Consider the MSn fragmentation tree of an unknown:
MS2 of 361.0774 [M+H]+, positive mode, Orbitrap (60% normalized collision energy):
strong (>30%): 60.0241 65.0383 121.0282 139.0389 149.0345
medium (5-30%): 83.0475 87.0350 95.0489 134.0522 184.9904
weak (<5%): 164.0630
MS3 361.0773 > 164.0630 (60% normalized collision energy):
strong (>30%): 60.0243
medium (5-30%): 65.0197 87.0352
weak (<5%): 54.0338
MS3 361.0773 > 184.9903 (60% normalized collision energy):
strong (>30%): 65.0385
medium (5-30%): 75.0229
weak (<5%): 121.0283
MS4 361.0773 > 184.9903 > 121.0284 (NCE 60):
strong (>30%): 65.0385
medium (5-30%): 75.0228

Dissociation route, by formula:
C13H15F2N4O4S+ -(C6H10F2N4)-> C7H5O4S+ -(O2S)-> C7H5O2+
FORMULA	C13H14F2N4O4S
SMILES	c1(C(=O)O)ccc(S(=O)(=O)N(C)Cc2ncnn2CC(F)F)cc1
NAME	4-({[1-(2,2-difluoroethyl)-1H-1,2,4-triazol-5-yl]methyl}(methyl)sulfamoyl)benzoic acid
